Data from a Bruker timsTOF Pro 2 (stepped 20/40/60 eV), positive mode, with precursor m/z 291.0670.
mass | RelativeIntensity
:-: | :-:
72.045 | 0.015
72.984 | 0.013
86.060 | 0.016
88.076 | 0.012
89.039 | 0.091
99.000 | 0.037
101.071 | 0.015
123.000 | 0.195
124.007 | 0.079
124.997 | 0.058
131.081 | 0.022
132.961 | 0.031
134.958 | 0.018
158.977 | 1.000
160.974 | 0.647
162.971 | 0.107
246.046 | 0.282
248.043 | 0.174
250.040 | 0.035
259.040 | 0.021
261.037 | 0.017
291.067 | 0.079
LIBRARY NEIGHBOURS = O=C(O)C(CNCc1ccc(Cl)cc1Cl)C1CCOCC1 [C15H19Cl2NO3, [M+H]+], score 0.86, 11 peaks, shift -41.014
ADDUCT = [M+H]+
CANDIDATE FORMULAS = C9H17Cl2FN2O3 (-1.0 ppm), C15H11FO5 (+2.3 ppm), C10H15ClN4O2S (-2.4 ppm), C12H16Cl2N2O2 (+2.9 ppm), C9H20FO3PS2 (+7.5 ppm); 57 CHNOPSFCl formulas within 10 ppm
FORMULA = C12H16Cl2N2O2
SMILES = Clc1cc(CN(CCOC)CC(N)=O)ccc1Cl
